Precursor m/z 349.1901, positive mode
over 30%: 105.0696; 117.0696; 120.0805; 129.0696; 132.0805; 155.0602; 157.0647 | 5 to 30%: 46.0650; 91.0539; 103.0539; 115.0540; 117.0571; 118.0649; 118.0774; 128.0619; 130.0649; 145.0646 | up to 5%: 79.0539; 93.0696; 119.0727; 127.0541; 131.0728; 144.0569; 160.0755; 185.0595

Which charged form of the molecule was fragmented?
[M+H]+
Formula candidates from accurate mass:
C14H28N4O4S (-0.9 ppm), C17H24F4N2O (+1.0 ppm), C14H25F5N2O2 (-2.3 ppm), C22H24N2O2 (-2.7 ppm), C14H26ClFN6O (-3.6 ppm); 20 CHNOPSFCl formulas within 5 ppm
Molecular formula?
C22H24N2O2
MS2 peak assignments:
157.0647 C11H9O+; 132.0805 C9H10N+; 129.0696 C10H9+; 120.0805 C8H10N+; 105.0696 C8H9+
Identify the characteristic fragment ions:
91.0539 = benzyl/tropylium
In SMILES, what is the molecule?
CN(C)C(CNC(=O)COc1ccc2ccccc2c1)c1ccccc1
Instrument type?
Orbitrap ID-X
CE:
NCE 60
